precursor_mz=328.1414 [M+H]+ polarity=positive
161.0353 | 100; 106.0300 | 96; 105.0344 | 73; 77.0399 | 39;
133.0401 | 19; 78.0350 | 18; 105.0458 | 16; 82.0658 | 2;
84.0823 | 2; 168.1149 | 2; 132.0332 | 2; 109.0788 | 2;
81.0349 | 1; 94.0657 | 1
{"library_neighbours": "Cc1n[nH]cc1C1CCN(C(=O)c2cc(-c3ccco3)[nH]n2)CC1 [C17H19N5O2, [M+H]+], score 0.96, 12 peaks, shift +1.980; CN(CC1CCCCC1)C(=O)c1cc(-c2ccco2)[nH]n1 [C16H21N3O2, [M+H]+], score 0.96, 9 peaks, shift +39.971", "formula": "C16H17N5O3", "precursor_ion": "C16H18N5O3+", "diagnostic_ions": "84.0823 = tetrahydropyridinium (piperidine type)", "smiles": "Cc1noc(C2CCN(C(=O)c3cc(-c4ccco4)[nH]n3)CC2)n1", "instrument": "Bruker timsTOF Pro 2", "collision_energy": "60 eV", "ccs": "180.4"}
